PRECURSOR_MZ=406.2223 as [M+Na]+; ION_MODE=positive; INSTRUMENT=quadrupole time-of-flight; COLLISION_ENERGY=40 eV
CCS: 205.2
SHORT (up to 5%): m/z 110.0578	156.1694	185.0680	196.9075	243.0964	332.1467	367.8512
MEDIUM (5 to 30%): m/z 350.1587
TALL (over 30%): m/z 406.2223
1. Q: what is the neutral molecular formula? C21H29N5O2
2. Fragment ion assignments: 350.1587 C17H21N5NaO2+, 185.0680 C9H10N2NaO+
3. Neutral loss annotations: C4H8 (butene) to 350.1587
4. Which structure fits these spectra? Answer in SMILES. Cn1cc(C2C(CNC(=O)c3cc[nH]c3C3CC3)CC(=O)N2C(C)(C)C)cn1
